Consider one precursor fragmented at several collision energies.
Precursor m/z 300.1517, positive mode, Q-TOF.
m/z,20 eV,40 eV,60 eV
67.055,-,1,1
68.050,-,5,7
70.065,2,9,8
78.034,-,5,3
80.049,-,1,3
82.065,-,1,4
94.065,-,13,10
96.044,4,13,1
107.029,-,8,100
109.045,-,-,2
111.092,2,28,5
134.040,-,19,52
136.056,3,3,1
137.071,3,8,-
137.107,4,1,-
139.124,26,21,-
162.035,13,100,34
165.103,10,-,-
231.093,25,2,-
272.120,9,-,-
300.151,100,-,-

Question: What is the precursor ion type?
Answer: [M+H]+
Question: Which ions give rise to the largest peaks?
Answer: 231.093 C13H12FN2O+; 165.103 C9H13N2O+; 162.035 C9H5FNO+; 139.124 C8H15N2+; 134.040 C8H5FN+; 111.092 C6H11N2+; 96.044 C5H6NO+; 94.065 C6H8N+
Question: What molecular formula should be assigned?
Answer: C17H18FN3O
Question: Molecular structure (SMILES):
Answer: O=C(c1cc2c(F)cccc2[nH]1)N1CCC(N2CC=CC2)C1
